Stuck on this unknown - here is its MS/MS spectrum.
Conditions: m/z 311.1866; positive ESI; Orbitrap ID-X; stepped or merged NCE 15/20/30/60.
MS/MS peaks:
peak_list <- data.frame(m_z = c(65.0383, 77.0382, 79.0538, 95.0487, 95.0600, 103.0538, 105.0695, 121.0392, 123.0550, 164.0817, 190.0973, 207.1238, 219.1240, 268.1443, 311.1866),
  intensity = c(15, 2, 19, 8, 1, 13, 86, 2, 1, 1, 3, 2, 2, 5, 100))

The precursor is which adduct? [M+H]+
Which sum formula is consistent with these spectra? C18H22N4O
Q: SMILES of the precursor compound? Cc1nnccc1C(=O)N1CCN(CCc2ccccc2)CC1
